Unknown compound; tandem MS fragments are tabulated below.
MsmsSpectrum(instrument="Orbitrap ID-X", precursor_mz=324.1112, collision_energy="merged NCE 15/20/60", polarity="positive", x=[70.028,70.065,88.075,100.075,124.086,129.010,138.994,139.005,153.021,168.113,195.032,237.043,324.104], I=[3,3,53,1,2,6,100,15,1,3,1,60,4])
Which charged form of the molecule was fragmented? [M+H]+. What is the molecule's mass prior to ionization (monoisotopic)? 323.1037. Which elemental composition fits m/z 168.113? C8H14N3O+. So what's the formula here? C15H18ClN3O3. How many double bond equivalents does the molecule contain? 8. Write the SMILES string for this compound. CC(CC(=O)N1CCOCC1)=NNC(=O)c1ccc(Cl)cc1.
